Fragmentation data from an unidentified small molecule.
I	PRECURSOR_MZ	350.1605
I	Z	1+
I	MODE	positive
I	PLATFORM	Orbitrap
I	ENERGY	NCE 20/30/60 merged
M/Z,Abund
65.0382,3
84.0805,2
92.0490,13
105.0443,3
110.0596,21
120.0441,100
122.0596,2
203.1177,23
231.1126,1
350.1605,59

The [M+H]+ assignment implies a neutral mass of 350.1605 - 1.0073 = 349.1532 Da.
Only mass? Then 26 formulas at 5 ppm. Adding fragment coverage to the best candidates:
C11H23N7O4S 0.0 ppm, 86%
C14H19F4N5O +1.9 ppm, 100%
C19H19N5O2 -1.9 ppm, 100%
C10H21FN9O2P -2.2 ppm, 100%
C11H21ClFN9O -2.7 ppm, 100%
Tied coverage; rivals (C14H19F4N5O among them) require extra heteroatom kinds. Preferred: C19H19N5O2, -1.9 ppm, RDBE 13.
Top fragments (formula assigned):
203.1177 C12H15N2O+, loss of C7H5N3O
120.0441 C7H6NO+, loss of C12H14N4O
110.0596 C6H8NO+, loss of C13H12N4O
105.0443 C6H5N2+, loss of C13H15N3O2
92.0490 C6H6N+, loss of C13H14N4O2
Our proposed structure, Cc1ccc(C(=O)N2CCCCC2c2nc(-c3cccnc3)no2)cn1, matches the formula C19H19N5O2.
